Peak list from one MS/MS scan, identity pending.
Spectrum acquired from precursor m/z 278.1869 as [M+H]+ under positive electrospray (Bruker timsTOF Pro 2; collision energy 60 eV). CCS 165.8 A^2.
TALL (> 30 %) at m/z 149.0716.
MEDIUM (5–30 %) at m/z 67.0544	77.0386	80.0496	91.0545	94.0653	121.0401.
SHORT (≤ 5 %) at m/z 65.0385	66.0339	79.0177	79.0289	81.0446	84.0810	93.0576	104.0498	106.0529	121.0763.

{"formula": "C15H23N3O2", "smiles": "CCOCC1CCN(C(=O)c2[nH]nc3c2CCCC3)C1"}
